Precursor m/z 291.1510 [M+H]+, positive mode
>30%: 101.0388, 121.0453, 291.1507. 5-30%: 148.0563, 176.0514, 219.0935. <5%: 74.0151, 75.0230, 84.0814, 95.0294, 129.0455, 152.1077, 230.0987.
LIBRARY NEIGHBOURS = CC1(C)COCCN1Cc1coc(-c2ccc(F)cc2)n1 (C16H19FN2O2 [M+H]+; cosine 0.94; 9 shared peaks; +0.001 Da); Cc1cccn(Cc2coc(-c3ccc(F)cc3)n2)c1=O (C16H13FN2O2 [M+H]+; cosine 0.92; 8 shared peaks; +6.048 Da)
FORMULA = C16H19FN2O2
FRAGMENTS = 219.0935 C12H12FN2O+, 176.0514 C10H7FNO+, 148.0563 C9H7FN+, 75.0230 C6H3+
GROUPS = tertiary amine, benzene ring, morpholine, aryl fluoride
SMILES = CC1(C)COCCN1Cc1coc(-c2cccc(F)c2)n1
INSTRUMENT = Bruker timsTOF Pro 2
COLLISION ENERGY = stepped 20/40/60 eV
CCS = 167.4
